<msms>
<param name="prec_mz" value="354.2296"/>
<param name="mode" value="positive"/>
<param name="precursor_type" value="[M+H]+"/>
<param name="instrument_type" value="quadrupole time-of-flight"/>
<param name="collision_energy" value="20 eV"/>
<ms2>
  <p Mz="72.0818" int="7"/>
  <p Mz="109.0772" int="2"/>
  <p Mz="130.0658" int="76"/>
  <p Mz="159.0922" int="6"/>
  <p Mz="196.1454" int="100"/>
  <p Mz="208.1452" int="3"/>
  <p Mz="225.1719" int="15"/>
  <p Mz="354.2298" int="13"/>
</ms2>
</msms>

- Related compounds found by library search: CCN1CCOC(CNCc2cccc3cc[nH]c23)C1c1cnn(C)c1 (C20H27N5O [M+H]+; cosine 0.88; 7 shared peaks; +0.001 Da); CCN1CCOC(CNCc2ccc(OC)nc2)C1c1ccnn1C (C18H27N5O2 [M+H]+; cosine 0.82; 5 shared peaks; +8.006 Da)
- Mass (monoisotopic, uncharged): 353.2216
- Neutral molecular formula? C20H27N5O
- Write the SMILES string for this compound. CCN1CCOC(CNCc2cccc3[nH]ccc23)C1c1cnn(C)c1
